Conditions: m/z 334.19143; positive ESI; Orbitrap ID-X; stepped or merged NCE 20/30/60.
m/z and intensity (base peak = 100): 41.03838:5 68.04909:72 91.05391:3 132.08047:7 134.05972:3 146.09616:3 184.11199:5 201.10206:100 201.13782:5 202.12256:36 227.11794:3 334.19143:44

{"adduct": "[M+H]+", "formula": "C21H23N3O", "smiles": "Cc1ccccc1NC(=O)NCC#CCN1CCc2ccccc2C1"}
